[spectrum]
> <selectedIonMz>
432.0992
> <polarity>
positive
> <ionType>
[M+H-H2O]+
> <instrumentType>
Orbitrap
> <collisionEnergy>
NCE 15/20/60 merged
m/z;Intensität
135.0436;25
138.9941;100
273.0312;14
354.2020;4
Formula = C25H20ClNO5
Fragments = 138.9941 C7H4ClO+, 135.0436 C8H7O2+
Diagnostic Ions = 135.0436 = methylenedioxybenzyl or methoxybenzoyl
Smiles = O1COc2cc(CN3C(=O)C(O)(C(C)C(=O)c4ccc(Cl)cc4)c4ccccc43)ccc21
